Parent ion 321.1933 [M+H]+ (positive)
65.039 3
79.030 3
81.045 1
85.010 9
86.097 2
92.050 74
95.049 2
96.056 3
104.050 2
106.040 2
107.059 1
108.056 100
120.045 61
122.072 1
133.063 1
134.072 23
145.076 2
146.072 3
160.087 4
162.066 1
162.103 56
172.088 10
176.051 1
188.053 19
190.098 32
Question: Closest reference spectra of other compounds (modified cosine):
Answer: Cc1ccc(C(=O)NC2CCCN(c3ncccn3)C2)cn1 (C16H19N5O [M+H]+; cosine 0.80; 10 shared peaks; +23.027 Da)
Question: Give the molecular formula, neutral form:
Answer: C16H24N4O3
Question: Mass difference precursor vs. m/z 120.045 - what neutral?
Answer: C9H19N3O2
Question: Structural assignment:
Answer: CC(C)CC(NC(=O)C1CCN(c2cnccn2)CC1)C(=O)O
Question: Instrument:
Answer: Bruker timsTOF Pro 2
Question: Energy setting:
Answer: 40 eV
Question: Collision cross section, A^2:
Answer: 176.2
